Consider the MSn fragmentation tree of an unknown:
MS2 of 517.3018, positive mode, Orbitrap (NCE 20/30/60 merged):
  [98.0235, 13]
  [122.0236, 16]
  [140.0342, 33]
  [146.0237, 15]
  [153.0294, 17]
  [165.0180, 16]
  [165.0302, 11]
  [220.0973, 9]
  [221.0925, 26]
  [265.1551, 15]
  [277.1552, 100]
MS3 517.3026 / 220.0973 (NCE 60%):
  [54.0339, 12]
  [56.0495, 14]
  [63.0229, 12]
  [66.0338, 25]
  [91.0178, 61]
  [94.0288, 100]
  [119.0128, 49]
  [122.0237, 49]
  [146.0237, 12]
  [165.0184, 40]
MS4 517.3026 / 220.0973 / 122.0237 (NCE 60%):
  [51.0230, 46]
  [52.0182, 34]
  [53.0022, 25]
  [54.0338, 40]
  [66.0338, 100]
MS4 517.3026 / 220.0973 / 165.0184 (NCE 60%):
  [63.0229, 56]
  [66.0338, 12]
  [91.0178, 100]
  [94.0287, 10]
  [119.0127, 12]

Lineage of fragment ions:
C27H41N4O6+, minus C15H27N3O3 gives C12H14NO3+, minus C6H10O gives C6H4NO2+
Question: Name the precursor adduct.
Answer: [M+H]+
Question: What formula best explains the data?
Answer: C27H40N4O6
Question: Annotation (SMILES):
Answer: CCCCN1C(=O)C(=CC=CC2C(=O)N(CCCC)C(=O)N(CCCC)C2=O)C(=O)N(CCCC)C1=O
Question: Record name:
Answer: DiBAC4(3)
